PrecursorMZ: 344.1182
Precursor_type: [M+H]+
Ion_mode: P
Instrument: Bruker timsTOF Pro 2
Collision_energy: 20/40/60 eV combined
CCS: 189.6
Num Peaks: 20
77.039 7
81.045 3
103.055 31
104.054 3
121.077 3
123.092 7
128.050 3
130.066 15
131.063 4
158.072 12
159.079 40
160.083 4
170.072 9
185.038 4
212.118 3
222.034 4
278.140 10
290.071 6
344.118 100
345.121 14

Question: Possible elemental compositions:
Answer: C16H17N5O2S (+1.8 ppm), C15H19ClFN3O3 (+3.0 ppm), C14H27Cl2NO2S (-8.8 ppm), C12H21Cl2F2N5 (-9.6 ppm); 71 CHNOPSFCl formulas within 10 ppm
Question: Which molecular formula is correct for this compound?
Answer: C16H17N5O2S
Question: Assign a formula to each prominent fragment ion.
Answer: 290.071 C12H12N5O2S+, 222.034 C9H8N3O2S+, 158.072 C9H8N3+, 123.092 C7H11N2+, 77.039 C6H5+
Question: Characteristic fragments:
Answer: 77.039 = phenyl
Question: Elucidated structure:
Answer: O=S(=O)(Nc1cc(-c2ccccc2)n[nH]1)c1cnn(C2CCC2)c1
